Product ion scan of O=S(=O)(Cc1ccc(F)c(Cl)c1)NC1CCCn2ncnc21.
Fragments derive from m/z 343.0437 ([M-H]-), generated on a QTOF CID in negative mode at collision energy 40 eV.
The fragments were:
over 30%: [143.007 [C7H5ClF-] 63.963 [O2S-]]
5 to 30%: [200.037 206.968 343.043 [C13H13ClFN4O2S-]]
up to 5%: [77.966 [NO2S-] 182.025 135.066 68.026 [C2H2N3-] 183.032]
